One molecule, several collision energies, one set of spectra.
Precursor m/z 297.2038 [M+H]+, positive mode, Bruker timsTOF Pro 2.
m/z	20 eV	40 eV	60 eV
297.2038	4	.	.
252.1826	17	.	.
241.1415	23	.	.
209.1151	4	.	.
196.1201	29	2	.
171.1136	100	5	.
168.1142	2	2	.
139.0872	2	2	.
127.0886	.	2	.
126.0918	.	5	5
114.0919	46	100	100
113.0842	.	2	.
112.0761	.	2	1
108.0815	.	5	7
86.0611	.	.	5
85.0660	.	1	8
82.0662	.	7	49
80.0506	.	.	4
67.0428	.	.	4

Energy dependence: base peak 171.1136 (C8H15N2O2+) at low CE -> 114.0919 (C6H12NO+) at high CE.
{"fragments": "252.1826 C12H22N5O+; 241.1415 C9H17N6O2+; 196.1201 C8H14N5O+; 171.1136 C8H15N2O2+; 114.0919 C6H12NO+; 82.0662 C5H8N+", "formula": "C13H24N6O2", "smiles": "COCC1(C(N)=O)CCCN1Cc1nnnn1C(C)(C)C"}
